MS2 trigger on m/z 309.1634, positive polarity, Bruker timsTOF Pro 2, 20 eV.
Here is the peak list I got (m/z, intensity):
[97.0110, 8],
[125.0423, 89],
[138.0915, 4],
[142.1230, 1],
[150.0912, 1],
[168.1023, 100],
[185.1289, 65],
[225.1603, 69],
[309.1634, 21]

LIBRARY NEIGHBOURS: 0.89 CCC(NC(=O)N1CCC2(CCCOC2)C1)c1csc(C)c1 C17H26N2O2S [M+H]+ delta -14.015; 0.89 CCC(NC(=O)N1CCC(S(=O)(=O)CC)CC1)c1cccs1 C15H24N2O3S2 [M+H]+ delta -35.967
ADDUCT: [M+H]+
NEUTRAL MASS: 308.1558
CANDIDATE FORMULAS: C16H24N2O2S (+0.9 ppm), C14H29O3PS (-4.5 ppm), C12H24N2O7 (-7.2 ppm), C13H26Cl2N4 (+8.7 ppm); 27 CHNOPSFCl formulas within 10 ppm
FORMULA: C16H24N2O2S
FRAGMENTS: 225.1603 C12H21N2O2+, 185.1289 C9H17N2O2+, 168.1023 C9H14NO2+, 125.0423 C7H9S+, 97.0110 C5H5S+
SMILES: CCC(NC(=O)N1CCC2(CCOCC2)C1)c1cccs1
